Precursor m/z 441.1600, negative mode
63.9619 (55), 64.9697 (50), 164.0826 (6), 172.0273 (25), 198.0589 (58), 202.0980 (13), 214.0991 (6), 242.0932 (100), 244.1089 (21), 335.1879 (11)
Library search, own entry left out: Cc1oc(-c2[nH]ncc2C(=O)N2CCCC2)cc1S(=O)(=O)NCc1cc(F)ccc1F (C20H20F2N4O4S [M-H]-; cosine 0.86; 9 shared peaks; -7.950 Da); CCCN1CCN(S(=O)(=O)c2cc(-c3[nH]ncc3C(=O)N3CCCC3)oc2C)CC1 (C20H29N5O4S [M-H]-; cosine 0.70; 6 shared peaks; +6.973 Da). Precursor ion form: [M-H]-. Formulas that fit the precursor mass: C22H26N4O4S (-0.5 ppm), C13H28FN8O4PS (-0.7 ppm), C24H33Cl2FS (+2.0 ppm), C21H30O8S (+2.6 ppm), C12H27ClF4N8OS (+4.4 ppm); 112 CHNOPSFCl formulas within 5 ppm. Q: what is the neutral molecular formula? C22H26N4O4S. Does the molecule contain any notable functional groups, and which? amide; sulfonamide; benzene ring; pyrrolidine; furan; pyrazole. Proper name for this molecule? 2-METHYL-N-(3-PHENYLPROPYL)-5-[4-(PYRROLIDINE-1-CARBONYL)-1H-PYRAZOL-5-YL]FURAN-3-SULFONAMIDE. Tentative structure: C(CCc1ccccc1)NS(=O)(=O)c1cc(-c2[nH]ncc2C(=O)N2CCCC2)oc1C. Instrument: Orbitrap ID-X. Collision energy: 45% (normalized).
